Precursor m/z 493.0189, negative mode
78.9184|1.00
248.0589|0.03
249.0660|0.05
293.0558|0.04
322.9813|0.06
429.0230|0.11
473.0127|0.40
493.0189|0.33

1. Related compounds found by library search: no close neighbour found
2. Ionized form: [M-H]-
3. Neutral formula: C24H16BrFN2O4
4. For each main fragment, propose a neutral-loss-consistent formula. 473.0127 C24H14BrN2O4-; 429.0230 C23H14BrN2O2-; 78.9184 Br-
5. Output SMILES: O=C(O)Cc1ccc2oc(-c3ccc(NC(=O)C=Cc4ccc(Br)cc4)c(F)c3)nc2c1
6. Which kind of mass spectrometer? Orbitrap ID-X, MSn scans merged into one pseudo-MS2
7. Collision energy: NCE 20/30/40/60 merged
